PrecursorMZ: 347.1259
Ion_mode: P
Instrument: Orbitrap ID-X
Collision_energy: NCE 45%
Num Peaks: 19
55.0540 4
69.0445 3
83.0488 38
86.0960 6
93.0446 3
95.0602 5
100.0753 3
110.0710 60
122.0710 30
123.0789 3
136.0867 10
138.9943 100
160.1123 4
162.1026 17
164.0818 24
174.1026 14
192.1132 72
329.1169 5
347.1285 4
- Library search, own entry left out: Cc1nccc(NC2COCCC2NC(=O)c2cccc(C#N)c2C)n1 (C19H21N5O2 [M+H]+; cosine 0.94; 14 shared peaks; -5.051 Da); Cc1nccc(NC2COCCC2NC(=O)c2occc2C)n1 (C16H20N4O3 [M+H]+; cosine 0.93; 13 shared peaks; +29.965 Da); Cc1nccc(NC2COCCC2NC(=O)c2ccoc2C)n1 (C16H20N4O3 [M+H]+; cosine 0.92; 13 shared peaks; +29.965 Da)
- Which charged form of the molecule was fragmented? [M+H]+
- Which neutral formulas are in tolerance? C18H14N6O2 (+2.3 ppm), C14H19FN2O7 (+2.9 ppm), C17H19ClN4O2 (-3.0 ppm), C23H16F2O (+4.9 ppm); 49 CHNOPSFCl formulas within 5 ppm
- What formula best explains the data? C17H19ClN4O2
- Functional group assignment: amide, benzene ring, pyrimidine, aryl chloride
- What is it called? 4-chloro-N-[(3S,4S)-3-[(2-methylpyrimidin-4-yl)amino]oxan-4-yl]benzamide
- Compound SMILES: Cc1nccc(NC2COCCC2NC(=O)c2ccc(Cl)cc2)n1
